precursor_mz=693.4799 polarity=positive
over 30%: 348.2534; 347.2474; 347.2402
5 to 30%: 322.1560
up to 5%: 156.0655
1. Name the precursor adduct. [2M+H]+
2. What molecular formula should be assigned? C19H30N4O2
3. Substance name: 1-(2,3-dimethylcyclohexyl)-5-oxo-N-[1-(propan-2-yl)-1H-pyrazol-5-yl]pyrrolidine-3-carboxamide
4. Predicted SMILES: CC1CCCC(N2CC(C(=O)Nc3ccnn3C(C)C)CC2=O)C1C
5. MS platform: Bruker timsTOF Pro 2
6. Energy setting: 20 eV
7. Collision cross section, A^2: 274.3
